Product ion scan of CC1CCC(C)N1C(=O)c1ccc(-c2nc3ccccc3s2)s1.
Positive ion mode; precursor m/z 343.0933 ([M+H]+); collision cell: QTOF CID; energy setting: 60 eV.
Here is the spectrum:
strong (>30%): 172.0224 215.9942
medium (5-30%): 109.0112 217.9901 218.0097 243.9888
Ion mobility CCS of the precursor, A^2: 184.1
